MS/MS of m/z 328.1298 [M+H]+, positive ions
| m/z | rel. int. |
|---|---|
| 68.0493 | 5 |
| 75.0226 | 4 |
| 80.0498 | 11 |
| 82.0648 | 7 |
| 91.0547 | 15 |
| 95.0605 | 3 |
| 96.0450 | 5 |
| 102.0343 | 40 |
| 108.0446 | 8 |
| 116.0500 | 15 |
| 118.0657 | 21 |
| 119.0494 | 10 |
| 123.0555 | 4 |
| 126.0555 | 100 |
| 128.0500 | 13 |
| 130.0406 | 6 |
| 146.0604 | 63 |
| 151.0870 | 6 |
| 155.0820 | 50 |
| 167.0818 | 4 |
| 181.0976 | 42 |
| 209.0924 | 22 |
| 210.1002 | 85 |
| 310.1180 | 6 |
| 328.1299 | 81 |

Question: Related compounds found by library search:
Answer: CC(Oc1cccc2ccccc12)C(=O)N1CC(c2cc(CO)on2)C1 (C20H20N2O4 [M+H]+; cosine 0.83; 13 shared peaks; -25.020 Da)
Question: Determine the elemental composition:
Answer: C17H17N3O4
Question: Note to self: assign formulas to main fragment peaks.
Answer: 209.0924 C10H13N2O3+, 181.0976 C9H13N2O2+, 155.0820 C7H11N2O2+, 146.0604 C9H8NO+, 126.0555 C6H8NO2+, 118.0657 C8H8N+, 102.0343 C7H4N+, 91.0547 C7H7+
Question: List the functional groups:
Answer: amide, alcohol, nitrile, benzene ring
Question: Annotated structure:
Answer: c1cc(OC(C)C(=O)N2CC(c3cc(CO)on3)C2)ccc1C#N
Question: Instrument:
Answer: Bruker timsTOF Pro 2
Question: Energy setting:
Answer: 20/40/60 eV combined
Question: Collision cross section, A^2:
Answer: 182.9
